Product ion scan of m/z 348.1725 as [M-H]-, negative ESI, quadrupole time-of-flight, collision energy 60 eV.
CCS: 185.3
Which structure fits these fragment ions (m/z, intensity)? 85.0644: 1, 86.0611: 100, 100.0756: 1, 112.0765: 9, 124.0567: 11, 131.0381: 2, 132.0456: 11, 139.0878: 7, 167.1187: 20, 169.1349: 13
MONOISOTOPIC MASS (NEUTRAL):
349.1802
Annotated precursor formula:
C18H23FN3O3-
List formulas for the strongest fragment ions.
169.1349 C9H17N2O-; 167.1187 C9H15N2O-; 86.0611 C4H8NO-
Note: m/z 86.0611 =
C4H8NO-
Fragment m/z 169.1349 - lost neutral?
C9H6FNO2
What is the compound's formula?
C18H24FN3O3
Anyone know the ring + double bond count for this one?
8
Which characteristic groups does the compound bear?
amide, benzene ring, piperidine, aryl fluoride
Molecular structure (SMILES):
C1C(NC(=O)C(C)C)CCCN1C(=O)C(=O)Nc1cc(C)ccc1F
Annotated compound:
N-(1-{[(2-fluoro-5-methylphenyl)carbamoyl]carbonyl}piperidin-3-yl)-2-methylpropanamide
